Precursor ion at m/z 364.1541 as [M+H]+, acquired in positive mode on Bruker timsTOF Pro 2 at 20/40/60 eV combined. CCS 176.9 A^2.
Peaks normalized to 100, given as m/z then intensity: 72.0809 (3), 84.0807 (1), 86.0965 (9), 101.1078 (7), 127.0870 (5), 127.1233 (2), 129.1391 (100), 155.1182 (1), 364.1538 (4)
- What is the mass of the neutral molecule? 363.1462
- Determine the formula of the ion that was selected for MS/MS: C17H23ClN5O2+
- Assign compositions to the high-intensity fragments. 129.1391 C7H17N2+; 127.0870 C6H11N2O+; 101.1078 C5H13N2+; 86.0965 C5H12N+
- Which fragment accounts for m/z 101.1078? C5H13N2+
- Provide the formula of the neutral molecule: C17H22ClN5O2
- Total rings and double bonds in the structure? 9
- Assigned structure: CCN1CCCN(C(=O)NCc2nc(-c3cccc(Cl)c3)no2)CC1
- Record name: N-{[3-(3-chlorophenyl)-1,2,4-oxadiazol-5-yl]methyl}-4-ethyl-1,4-diazepane-1-carboxamide
